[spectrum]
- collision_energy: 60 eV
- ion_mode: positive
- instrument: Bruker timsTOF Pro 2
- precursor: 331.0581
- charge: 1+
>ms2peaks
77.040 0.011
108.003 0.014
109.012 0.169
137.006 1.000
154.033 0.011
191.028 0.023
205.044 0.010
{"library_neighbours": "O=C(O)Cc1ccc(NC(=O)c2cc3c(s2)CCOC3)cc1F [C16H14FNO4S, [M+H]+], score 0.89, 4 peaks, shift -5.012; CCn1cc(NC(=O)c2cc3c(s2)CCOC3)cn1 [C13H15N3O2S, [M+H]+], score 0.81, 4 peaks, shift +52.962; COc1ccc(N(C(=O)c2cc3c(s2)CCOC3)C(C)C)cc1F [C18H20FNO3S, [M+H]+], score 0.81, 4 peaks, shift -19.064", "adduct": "[M+H]+", "candidate_formulas": "C9H11F4N4O3P (+1.0 ppm), C16H14N2O2S2 (+3.5 ppm), C9H16Cl2F4N2O2 (-5.1 ppm), C20H10O5 (-6.1 ppm), C13H12F2N2O4S (+6.8 ppm); 107 CHNOPSFCl formulas within 10 ppm", "formula": "C16H14N2O2S2", "fragments": "137.006 C7H5OS+, 109.012 C6H5S+", "smiles": "Cc1sc2nc(C3CSc4ccccc4O3)[nH]c(=O)c2c1C", "name": "2-(2,3-dihydro-1,4-benzoxathiin-2-yl)-5,6-dimethyl-3H,4H-thieno[2,3-d]pyrimidin-4-one"}
